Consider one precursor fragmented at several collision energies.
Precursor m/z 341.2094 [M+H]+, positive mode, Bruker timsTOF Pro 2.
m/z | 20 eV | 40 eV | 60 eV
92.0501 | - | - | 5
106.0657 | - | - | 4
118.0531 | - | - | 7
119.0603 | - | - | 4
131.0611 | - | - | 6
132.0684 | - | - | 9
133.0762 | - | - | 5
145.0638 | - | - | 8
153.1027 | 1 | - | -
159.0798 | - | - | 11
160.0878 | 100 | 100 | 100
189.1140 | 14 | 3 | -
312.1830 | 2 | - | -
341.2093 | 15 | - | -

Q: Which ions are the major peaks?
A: 189.1140 C10H13N4+, 160.0878 C9H10N3+
Q: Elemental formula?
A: C18H24N6O
Q: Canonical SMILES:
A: Cc1nn(C)c2ncc(CNCC3CCCOC3c3ccn[nH]3)cc12
